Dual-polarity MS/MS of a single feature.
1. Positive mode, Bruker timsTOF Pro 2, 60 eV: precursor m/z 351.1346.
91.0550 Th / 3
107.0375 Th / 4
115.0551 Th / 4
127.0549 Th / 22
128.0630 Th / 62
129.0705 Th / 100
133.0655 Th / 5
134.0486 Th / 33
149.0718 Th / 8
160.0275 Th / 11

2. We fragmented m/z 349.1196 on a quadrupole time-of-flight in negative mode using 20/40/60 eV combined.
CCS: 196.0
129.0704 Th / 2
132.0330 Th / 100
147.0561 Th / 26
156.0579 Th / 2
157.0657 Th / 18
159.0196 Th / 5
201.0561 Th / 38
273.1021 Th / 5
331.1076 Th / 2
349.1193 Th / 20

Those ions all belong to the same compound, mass 350.1273 from 351.1346 as [M+H]+; 350.1269 from 349.1196 as [M-H]-.
{"formula": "C20H18N2O4", "fragments": "from the [M-H]- precursor, 273.1021 C18H13N2O-, 201.0561 C12H9O3-, 157.0657 C11H9O-, 147.0561 C8H7N2O-, 132.0330 C7H4N2O-", "smiles": "COc1ccc(C#N)cc1NC(=O)CC1(C(=O)O)Cc2ccccc2C1"}
